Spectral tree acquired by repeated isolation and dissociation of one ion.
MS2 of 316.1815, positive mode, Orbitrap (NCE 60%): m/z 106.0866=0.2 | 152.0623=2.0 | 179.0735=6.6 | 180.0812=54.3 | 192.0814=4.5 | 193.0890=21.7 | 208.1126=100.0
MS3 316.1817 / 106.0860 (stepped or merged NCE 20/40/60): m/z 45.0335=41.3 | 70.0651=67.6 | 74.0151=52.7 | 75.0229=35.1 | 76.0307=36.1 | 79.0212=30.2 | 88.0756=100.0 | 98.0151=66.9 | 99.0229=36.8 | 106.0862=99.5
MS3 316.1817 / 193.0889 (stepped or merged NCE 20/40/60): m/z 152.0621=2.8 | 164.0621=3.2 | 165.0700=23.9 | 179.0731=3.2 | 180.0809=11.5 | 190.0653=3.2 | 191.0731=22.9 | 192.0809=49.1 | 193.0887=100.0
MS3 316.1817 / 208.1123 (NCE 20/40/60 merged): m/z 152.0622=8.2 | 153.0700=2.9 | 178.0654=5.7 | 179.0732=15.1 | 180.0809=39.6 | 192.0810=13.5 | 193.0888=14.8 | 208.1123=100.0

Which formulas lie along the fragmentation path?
C21H22N3+, minus C7H11N2 gives C14H11N+
C21H22N3+, minus C6H8N2 gives C15H14N+
The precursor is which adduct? [M+H]+
What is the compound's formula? C21H21N3
Compound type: Indoles and derivatives / Carbazoles
Give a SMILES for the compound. CCn1c2ccccc2c2cc(CNCc3ccccn3)ccc21
Known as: cmp-5
